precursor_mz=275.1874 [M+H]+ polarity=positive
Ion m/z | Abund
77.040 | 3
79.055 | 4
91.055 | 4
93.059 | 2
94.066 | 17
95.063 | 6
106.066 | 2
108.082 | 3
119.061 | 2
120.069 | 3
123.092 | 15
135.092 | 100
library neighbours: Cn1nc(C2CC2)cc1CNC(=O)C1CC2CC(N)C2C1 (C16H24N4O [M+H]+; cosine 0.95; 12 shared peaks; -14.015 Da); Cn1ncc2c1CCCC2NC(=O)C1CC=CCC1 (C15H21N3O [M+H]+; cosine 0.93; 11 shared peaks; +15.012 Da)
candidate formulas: C15H22N4O (+2.8 ppm), C13H27N2O2P (-3.3 ppm), C14H27ClN2O (-3.9 ppm), C8H19FN10 (+8.4 ppm), C12H26N4OS (-9.5 ppm); 9 CHNOPSFCl formulas within 10 ppm
formula: C15H22N4O
smiles: c1(C2CC2)cc(CNC(=O)C2CC(N)C3CC23)n(C)n1
instrument: Bruker timsTOF Pro 2
collision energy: 40 eV
ccs: 176.2
